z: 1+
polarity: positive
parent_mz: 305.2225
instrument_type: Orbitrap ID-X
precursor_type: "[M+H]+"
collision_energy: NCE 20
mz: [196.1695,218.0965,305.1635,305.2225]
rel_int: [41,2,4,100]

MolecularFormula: C18H28N2O2
Can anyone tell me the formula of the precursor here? C18H29N2O2+
Structure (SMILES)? Cc1cnccc1OCC1CCN(CC2CCCOC2)CC1
